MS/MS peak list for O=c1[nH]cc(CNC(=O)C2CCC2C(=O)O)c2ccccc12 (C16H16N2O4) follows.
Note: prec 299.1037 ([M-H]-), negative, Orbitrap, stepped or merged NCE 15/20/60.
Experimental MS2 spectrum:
over 30%: 142.050 [C6H8NO3-]
5 to 30%: 299.104 [C16H15N2O4-] 143.035 81.034 [C5H5O-] 41.998 [CNO-]
up to 5%: 125.024 [C6H5O3-] 98.061 [C5H8NO-]
